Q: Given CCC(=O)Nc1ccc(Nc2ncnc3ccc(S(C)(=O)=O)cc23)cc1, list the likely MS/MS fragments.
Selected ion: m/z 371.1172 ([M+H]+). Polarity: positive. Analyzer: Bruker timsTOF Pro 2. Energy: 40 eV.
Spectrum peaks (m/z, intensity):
strong (>30%): 236.1066 371.1183
medium (5-30%): 315.0921 291.1254 263.0941 248.1190 249.1262 316.0865
weak (<5%): 221.0908 235.0988 314.0841 275.1296
Collision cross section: 200.6
